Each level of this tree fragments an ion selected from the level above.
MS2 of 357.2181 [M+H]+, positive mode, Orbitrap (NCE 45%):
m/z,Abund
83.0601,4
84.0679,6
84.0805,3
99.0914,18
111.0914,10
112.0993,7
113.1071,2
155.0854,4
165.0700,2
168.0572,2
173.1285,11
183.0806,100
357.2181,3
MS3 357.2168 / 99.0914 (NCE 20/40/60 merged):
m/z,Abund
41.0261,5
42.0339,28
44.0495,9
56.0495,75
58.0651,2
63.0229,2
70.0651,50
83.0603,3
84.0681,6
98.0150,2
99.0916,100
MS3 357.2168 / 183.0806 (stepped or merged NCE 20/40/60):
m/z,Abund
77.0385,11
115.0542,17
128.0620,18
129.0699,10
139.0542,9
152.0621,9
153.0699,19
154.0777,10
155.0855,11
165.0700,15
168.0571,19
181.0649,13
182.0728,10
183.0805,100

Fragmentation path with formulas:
C21H29N2O3+, minus C16H18O3 gives C5H11N2+
C21H29N2O3+, minus C8H18N2O2 gives C13H11O+
{"formula": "C21H28N2O3", "smiles": "OCCOCCN1CCN(Cc2cccc(Oc3ccccc3)c2)CC1"}
